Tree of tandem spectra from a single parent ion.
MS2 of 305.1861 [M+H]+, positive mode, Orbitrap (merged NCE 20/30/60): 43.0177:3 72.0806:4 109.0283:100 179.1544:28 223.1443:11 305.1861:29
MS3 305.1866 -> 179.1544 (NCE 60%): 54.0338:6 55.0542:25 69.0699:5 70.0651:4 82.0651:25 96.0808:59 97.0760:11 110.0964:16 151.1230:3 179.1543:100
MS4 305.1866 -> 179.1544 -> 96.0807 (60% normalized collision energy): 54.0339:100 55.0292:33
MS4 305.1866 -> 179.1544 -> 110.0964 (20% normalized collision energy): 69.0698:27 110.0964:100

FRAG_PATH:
C17H25N2O3+ -(C6H6O3)-> C11H19N2+ -(C5H9N)-> C6H10N+
C17H25N2O3+ -(C6H6O3)-> C11H19N2+ -(C4H7N)-> C7H12N+
Formula: C17H24N2O3
Smiles: Cc1occc1C(=O)N1CCC(CC(=O)N2CCCC2)CC1
